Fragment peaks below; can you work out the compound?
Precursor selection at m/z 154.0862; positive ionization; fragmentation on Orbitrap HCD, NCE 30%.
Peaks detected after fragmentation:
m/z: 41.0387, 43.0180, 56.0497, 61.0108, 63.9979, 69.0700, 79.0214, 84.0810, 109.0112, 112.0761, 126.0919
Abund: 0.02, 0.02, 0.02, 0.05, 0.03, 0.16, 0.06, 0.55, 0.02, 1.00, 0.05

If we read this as [M+H-H2O]+, the neutral should be 154.0862 + 17.0033 = 171.0895 Da.
At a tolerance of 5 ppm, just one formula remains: C8H13NO3, with -0.3 ppm error and an RDBE of 3.
Consistent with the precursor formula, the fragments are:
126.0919 C7H12NO+, loss of carbon monoxide (CO)
112.0761 C6H10NO+, loss of ketene (C2H2O)
84.0810 C5H10N+, loss of C3H2O2; tetrahydropyridinium (piperidine type)
69.0700 C5H9+, loss of C3H3NO2
Taken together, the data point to CC(=O)N1CCCC(C(=O)O)C1 (C8H13NO3).
